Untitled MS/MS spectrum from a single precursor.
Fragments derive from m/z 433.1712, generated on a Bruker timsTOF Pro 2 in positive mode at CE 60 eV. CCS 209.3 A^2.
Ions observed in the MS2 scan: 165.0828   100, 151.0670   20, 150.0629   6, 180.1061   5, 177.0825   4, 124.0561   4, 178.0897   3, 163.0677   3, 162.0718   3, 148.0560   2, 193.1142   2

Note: [M+H]+ assumed; M = 433.1712 - 1.0073 = 432.1639 Da.
Formula: C21H25FN4O3S, +1.8 ppm, RDBE 11 (one of 191 candidates at 10 ppm).
The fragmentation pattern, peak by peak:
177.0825 C10H10FN2+, loss of C11H16N2O3S
165.0828 C9H10FN2+, loss of C12H16N2O3S
151.0670 C8H8FN2+, loss of C13H18N2O3S
124.0561 C7H7FN+, loss of C14H19N3O3S
Substructures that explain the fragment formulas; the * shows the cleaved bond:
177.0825 *N1CCCN(C)c2ccc(F)cc21
165.0828 *N1CCCN(*)c2cc(F)ccc21
124.0561 *c1cc(F)ccc1N(*)C
Final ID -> CC1Cc2cc(S(N)(=O)=O)ccc2N1C(=O)CN1CCCN(C)c2ccc(F)cc21 | C21H25FN4O3S
